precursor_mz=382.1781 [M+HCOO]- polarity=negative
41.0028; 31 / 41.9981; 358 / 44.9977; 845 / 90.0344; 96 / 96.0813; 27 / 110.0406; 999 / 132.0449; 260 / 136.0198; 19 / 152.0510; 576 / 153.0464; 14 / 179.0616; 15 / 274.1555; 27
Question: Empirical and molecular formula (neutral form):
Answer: C17H24FN3O3
Question: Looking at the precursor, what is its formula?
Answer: C18H25FN3O5-
Question: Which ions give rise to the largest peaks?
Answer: 132.0449 C8H6NO-, 110.0406 C6H5FN-, 41.9981 CNO-
Question: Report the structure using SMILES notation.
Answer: c1(F)ccc(NC(C)=O)cc1C(=O)N1CCN(C(CC)CO)CC1
Question: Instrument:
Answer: Orbitrap ID-X
Question: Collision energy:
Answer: 60% (normalized)
